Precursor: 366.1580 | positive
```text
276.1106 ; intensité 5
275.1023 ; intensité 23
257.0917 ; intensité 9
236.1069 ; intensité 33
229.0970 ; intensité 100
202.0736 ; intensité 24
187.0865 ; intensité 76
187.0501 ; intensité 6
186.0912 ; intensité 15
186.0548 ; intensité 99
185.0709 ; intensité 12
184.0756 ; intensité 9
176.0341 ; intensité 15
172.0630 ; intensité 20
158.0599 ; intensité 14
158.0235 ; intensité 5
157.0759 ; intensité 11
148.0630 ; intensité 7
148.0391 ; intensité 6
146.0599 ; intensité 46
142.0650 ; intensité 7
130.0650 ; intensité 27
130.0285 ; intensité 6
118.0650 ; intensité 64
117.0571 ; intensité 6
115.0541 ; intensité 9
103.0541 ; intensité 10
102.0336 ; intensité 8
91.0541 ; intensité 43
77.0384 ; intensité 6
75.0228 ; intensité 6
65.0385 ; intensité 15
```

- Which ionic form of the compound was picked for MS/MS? [M]+
- Which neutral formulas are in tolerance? C21H28ClFS (+0.3 ppm), C18H23FN2O5 (-1.5 ppm), C21H22N2O4 (+1.6 ppm), C9H22F4N8OS (+3.3 ppm); 38 CHNOPSFCl formulas within 5 ppm
- What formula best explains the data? C21H22N2O4
- Can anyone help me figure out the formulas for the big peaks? 229.0970 C13H13N2O2+, 187.0865 C11H11N2O+, 186.0548 C11H8NO2+, 146.0599 C9H8NO+, 118.0650 C8H8N+
- Detected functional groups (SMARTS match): carboxylic acid, amide, benzene ring, indole
- Structure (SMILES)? CC(NC(=O)CCn1ccc2ccc(OCc3ccccc3)cc21)C(=O)O
- Which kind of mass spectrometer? Orbitrap ID-X, MSn scans merged into one pseudo-MS2
- Which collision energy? stepped or merged NCE 20/30/40/60
